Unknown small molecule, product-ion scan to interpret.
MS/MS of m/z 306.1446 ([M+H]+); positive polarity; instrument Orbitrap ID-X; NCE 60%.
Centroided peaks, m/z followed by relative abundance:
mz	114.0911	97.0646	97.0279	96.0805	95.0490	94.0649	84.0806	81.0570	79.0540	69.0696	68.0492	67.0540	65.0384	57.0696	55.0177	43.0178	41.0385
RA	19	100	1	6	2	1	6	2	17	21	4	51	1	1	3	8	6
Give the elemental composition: C15H19N3O4. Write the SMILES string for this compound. O1CCC(C(N)C(=O)Nc2ccc3c(c2)OCC(=O)N3)CC1.
